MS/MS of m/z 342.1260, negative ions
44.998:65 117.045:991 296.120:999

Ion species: [M+HCOO]-
Candidate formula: C17H16FN3O
Fragment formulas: 296.120 C17H15FN3O-, 117.045 C7H5N2-
Ring/double-bond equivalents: 11
SMILES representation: c1cccc2c1cnn2CC(C)C(=O)Nc1ccc(F)cc1
Instrument: Orbitrap ID-X
Which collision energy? merged NCE 15/20/60
